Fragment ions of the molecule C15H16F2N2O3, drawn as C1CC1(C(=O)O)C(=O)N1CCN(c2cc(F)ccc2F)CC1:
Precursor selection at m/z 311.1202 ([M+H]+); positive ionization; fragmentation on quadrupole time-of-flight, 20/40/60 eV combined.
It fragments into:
strong (>30%): 113.024 [C5H5O3+] 196.081 [C10H10F2N2+] 199.105 [C10H13F2N2+] 293.110 [C15H15F2N2O2+] 311.120 [C15H17F2N2O3+]
medium (5-30%): 95.013 136.076 152.071 156.063 [C8H8F2N+] 181.057 [C9H7F2N2+] 225.084 [C11H11F2N2O+] 275.100 [C15H13F2N2O+]
